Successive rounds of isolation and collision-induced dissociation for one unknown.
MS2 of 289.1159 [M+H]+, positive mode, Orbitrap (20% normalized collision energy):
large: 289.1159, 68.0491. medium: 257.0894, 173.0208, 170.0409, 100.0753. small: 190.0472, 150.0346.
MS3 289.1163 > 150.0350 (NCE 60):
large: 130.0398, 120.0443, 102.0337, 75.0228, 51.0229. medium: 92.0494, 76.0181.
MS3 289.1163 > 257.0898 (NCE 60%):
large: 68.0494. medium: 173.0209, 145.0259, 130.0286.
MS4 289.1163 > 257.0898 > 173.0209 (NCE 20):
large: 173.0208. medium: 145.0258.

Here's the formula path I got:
C13H16F3N2O2+ -(C5H11F2NO)-> C8H5FNO+
C13H16F3N2O2+ -(CH4O)-> C12H12F3N2O+ -(C4H8N2)-> C8H4F3O+
Which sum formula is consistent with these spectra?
C13H15F3N2O2
Tentative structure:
COC1CNCC1NC(=O)c1ccccc1C(F)(F)F
